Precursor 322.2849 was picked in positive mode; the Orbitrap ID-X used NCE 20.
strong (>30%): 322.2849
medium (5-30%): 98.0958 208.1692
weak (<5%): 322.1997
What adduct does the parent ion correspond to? [M+H]+. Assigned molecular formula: C19H35N3O. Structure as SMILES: CC1CN(C)CCN1CC1CCN(C(=O)CC2CCCC2)CC1.
